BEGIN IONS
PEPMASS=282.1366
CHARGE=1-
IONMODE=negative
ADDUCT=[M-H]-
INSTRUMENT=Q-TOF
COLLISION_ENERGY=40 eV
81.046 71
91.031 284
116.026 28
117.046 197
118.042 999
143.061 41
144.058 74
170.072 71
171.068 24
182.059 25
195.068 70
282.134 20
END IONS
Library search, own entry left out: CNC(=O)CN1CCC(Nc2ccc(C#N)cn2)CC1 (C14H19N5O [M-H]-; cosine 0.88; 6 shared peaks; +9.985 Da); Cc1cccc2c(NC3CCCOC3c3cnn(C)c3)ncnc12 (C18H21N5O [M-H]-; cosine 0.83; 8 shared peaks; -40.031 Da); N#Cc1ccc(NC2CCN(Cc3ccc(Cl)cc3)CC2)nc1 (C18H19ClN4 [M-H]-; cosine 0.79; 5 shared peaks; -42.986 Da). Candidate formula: C15H17N5O. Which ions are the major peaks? 195.068 C11H7N4-, 170.072 C10H8N3-, 144.058 C8H6N3-, 143.061 C9H7N2-, 118.042 C6H4N3-, 117.046 C7H5N2-, 91.031 C5H3N2-, 81.046 C4H5N2-. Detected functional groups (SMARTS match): nitrile, pyridine, pyrazole. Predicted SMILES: Cn1cc(C2OCCCC2Nc2ccc(C#N)cn2)cn1.
